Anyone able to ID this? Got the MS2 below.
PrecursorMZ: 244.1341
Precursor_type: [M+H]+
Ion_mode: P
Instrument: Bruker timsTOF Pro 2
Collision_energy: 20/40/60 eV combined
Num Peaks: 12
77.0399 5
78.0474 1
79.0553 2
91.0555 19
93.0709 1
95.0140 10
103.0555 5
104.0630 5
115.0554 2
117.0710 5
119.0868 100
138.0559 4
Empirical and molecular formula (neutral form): C15H17NO2. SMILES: Cc1ccc(CN(C)C(=O)c2ccco2)c(C)c1.
